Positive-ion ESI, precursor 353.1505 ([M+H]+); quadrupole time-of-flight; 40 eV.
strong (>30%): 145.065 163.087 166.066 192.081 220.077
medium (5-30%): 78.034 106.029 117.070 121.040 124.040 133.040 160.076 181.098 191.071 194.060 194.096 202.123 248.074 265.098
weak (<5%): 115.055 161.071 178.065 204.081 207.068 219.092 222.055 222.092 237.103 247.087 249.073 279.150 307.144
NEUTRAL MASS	352.1423
FORMULA	C20H20N2O4
RDBE	12
SMILES	CCCN(C(=O)c1cc(C(=O)O)ccn1)C(C)c1cc2ccccc2o1
